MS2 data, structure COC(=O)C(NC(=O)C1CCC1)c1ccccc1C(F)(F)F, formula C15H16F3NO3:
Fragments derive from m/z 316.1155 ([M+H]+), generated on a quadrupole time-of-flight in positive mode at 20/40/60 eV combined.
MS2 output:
# up to 5%
159.0422 [C8H6F3+]
# 5 to 30%
83.0500 [C5H7O+],127.0359 [C7H5F2+],134.0406,155.0310,189.0528 [C9H8F3O+],194.0620,217.0480 [C10H8F3O2+],256.0962 [C15H14NO3+]
# over 30%
154.0470,174.0531 [C8H7F3N+],234.0745 [C10H11F3NO2+]
CCS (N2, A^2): 162.6
